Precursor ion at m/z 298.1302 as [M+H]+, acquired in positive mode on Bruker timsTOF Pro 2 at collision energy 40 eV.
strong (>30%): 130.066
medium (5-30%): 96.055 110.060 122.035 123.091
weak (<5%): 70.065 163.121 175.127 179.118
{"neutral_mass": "297.1226", "precursor_ion": "C15H16N5O2+", "formula": "C15H15N5O2", "rdbe": "11", "smiles": "NC(=O)Cn1cc(NC(=O)Cc2c[nH]c3ccccc23)cn1"}
